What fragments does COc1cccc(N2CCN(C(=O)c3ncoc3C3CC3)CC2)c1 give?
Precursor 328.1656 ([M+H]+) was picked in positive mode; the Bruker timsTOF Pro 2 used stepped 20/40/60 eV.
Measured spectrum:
Intense, above 30% of base peak:
328.1667
Moderate, 5-30%:
80.0503,108.0455,136.0405,179.0825,190.1113,205.0983,285.1242
Faint, below 5%:
150.0922,176.1079,191.1185,310.1553
CCS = 184.4
